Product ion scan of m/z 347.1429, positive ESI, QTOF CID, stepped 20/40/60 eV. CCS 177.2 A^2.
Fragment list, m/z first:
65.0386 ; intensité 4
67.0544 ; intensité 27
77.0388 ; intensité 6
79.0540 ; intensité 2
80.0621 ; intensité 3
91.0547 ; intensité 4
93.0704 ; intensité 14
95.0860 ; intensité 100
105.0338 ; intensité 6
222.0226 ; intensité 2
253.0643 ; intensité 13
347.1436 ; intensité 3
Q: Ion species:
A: [M+H]+
Q: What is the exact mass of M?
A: 346.1351
Q: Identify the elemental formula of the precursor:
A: C18H23N2O3S+
Q: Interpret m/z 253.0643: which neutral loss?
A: C7H10
Q: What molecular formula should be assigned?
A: C18H22N2O3S
Q: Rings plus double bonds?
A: 9
Q: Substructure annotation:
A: sulfonamide; benzene ring
Q: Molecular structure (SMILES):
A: Cc1nc(S(=O)(=O)N(C)C(C2CC2)C2CC2)c(-c2ccccc2)o1
Q: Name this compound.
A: N-(dicyclopropylmethyl)-N,2-dimethyl-5-phenyl-1,3-oxazole-4-sulfonamide
